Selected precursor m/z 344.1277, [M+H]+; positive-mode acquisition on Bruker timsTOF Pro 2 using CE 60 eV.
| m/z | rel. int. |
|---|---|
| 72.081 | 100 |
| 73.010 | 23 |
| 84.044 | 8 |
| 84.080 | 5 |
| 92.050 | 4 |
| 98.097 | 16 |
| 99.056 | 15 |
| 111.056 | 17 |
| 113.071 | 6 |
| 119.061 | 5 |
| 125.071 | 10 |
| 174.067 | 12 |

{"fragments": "125.071 C6H9N2O+; 113.071 C5H9N2O+; 111.056 C5H7N2O+; 99.056 C4H7N2O+; 98.097 C6H12N+; 84.044 C4H6NO+; 73.010 C3H5S+; 72.081 C4H10N+", "diagnostic_ions": "72.081 = valine immonium", "formula": "C14H21N3O5S", "rdbe": "6", "groups": "carboxylic acid; amide; thioether", "smiles": "Cc1cc(NC(=O)C(C)SCC(=O)NC(C(=O)O)C(C)C)no1"}
